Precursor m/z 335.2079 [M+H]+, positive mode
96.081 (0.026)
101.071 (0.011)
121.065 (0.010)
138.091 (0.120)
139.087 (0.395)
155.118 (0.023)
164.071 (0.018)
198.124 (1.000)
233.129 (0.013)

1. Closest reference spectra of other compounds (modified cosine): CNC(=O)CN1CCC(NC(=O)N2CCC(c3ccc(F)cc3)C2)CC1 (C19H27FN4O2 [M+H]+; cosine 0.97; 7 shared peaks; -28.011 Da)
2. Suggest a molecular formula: C17H26N4O3
3. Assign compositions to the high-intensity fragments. 198.124 C9H16N3O2+, 139.087 C7H11N2O+, 138.091 C8H12NO+
4. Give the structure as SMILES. CNC(=O)CN1CCC(NC(=O)N2CCC(c3ccco3)C2)CC1
5. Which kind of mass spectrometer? Orbitrap ID-X
6. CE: NCE 30%
